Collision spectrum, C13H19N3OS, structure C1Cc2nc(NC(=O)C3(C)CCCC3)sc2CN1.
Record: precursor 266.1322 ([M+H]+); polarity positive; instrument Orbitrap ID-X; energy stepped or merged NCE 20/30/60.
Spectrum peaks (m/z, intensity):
mz_array: [55.054, 83.086, 237.106, 266.133]
intensity_array: [40, 91, 100, 16]
